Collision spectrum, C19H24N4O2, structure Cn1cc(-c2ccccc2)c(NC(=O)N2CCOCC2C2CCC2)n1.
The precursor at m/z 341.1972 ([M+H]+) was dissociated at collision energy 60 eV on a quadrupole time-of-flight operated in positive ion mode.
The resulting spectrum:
strong (>30%): 117.058 130.065 142.053 155.060 157.076 167.048 182.071 200.082
CCS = 182.6
